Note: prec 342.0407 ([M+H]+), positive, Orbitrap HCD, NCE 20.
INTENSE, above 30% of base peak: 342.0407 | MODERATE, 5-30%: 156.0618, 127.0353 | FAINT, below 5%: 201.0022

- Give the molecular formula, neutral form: C14H14BrF2N3
- Annotate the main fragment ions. 201.0022 C7H10BrN2+, 156.0618 C8H8F2N+, 127.0353 C7H5F2+
- Which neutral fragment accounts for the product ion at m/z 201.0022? C7H5F2N
- SMILES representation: Fc1ccc(CN2CC(Cn3cc(Br)cn3)C2)cc1F
